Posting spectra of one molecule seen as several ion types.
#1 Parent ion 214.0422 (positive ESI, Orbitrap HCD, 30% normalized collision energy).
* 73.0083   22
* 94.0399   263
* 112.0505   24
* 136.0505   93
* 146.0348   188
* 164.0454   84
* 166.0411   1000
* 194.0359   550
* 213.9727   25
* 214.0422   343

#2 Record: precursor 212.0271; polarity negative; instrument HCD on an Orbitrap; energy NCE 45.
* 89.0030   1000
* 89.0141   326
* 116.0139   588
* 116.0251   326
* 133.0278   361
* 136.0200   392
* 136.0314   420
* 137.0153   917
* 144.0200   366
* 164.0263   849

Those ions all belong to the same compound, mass 213.0349 from 214.0422 as [M+H]+, 213.0344 from 212.0271 as [M-H]-.
{"formula": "C8H5F2N3O2", "fragments": "from the [M-H]- precursor, 164.0263 C7H3FN3O-; 144.0200 C7H2N3O-; 133.0278 C6H3N3O-; 116.0251 C6H2N3-", "smiles": "O=C(O)c1cnc2ccnn2c1C(F)F"}
